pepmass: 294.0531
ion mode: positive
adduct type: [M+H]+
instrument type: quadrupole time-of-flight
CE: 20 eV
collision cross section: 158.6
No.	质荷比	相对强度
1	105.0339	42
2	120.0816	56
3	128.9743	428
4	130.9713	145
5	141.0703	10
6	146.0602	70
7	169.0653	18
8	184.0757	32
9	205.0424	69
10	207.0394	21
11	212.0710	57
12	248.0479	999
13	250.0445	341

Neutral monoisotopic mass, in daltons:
293.0455
Determine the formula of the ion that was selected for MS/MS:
C14H13ClNO4+
Assign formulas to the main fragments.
248.0479 C13H11ClNO2+, 212.0710 C13H10NO2+, 184.0757 C12H10NO+, 146.0602 C9H8NO+, 128.9743 C5H2ClO2+, 120.0816 C8H10N+
Which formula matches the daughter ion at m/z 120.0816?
C8H10N+
Which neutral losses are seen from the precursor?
CH2O2 (formic acid (or H2O + CO)) to 248.0479
Any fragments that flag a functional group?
120.0816 = phenylalanine immonium
Give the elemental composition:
C14H12ClNO4
Unsaturation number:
9
Functional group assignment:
carboxylic acid, amide, benzene ring, furan, aryl chloride
SMILES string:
O=C(NC(Cc1ccccc1)C(=O)O)c1ccc(Cl)o1
